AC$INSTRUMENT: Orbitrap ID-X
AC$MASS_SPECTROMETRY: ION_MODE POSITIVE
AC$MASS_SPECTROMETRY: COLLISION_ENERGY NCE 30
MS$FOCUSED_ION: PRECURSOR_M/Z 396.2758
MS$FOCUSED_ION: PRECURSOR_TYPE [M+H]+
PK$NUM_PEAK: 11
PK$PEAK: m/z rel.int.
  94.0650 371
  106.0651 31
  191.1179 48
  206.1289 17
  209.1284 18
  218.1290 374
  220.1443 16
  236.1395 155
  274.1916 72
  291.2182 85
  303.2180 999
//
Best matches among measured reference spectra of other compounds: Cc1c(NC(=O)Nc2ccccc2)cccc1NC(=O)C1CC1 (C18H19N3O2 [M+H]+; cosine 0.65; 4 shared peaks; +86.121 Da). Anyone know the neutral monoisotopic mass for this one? 395.2685. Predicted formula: C23H33N5O. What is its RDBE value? 10. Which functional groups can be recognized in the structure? amide, secondary amine, pyridine, piperidine, pyrazole. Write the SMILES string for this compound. CCCn1nc(C(=O)N2CCCCC2)c2c1CCC(NCCc1ccncc1)C2.
